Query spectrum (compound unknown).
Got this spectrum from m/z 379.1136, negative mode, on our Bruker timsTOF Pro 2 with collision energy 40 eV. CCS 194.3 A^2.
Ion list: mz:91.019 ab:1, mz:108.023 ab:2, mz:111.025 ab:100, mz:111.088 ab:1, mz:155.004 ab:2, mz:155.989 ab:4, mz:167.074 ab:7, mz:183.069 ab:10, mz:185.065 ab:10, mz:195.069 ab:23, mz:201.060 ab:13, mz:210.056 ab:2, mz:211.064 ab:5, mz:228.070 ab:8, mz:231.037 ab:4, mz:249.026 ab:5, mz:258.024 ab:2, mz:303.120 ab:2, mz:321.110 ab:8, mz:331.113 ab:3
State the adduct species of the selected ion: [M-H]-
Molecular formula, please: C18H21FN2O4S
Functional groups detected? amide, sulfonamide, benzene ring, aryl fluoride
Annotated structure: CC(C)N(C)S(=O)(=O)c1ccc(NC(=O)COc2ccccc2F)cc1
